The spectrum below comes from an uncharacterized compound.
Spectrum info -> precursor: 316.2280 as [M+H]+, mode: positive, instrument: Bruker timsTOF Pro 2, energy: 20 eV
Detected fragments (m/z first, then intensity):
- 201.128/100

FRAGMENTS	201.128 C14H17O+
FORMULA	C20H29NO2
SMILES	OC1CCC(NC2CCCOc3cc4c(cc32)CCCC4)CC1
